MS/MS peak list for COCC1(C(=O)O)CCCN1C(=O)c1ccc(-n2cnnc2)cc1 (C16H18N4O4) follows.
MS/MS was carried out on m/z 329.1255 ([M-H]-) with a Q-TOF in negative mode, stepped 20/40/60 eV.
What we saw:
116.038 49
144.033 8
144.057 15 C8H6N3-
175.051 8
225.115 13 C13H13N4-
226.099 100 C13H12N3O-
253.110 19 C14H13N4O-
329.126 7 C16H17N4O4-
Ion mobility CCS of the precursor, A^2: 179.0
